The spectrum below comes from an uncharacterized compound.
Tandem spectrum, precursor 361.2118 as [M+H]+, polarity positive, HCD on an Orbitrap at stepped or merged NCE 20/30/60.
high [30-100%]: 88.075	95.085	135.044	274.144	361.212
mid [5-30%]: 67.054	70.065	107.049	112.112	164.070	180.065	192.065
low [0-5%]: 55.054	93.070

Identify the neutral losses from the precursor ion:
C4H9NO (morpholine) to 274.144
Write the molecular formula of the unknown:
C20H28N2O4
Give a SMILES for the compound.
O=C(NCC1(N2CCOCC2)CCCCC1)C1COc2ccccc2O1
